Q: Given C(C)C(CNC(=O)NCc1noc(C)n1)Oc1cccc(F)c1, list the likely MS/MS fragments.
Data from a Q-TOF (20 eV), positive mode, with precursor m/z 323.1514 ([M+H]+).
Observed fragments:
-----
72.0812,25
114.0669,1000
184.1128,52
211.1197,113
-----
Ion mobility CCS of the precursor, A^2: 173.4
